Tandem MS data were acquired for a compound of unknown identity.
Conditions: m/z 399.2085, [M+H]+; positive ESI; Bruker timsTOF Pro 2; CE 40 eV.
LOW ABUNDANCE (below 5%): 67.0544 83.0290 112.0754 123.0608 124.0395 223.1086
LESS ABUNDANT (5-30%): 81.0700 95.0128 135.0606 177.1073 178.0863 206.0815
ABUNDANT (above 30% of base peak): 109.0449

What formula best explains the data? C23H27FN2O3. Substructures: amide; benzene ring; piperidine; furan; aryl fluoride. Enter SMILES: C(=O)(c1ccco1)N1CCC(C(=O)NC(c2ccccc2F)C2CCCC2)CC1.
